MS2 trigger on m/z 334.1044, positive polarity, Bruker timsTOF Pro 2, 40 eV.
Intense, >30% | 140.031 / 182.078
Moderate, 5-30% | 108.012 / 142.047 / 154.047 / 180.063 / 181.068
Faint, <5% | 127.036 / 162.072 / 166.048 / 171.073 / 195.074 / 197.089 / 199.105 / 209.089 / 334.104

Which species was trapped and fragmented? [M+H]+
Assigned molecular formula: C13H17F2N3O3S
Structure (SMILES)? O=S(C)(=O)NCC(=O)NC1CCN(c2ccc(F)cc2F)C1
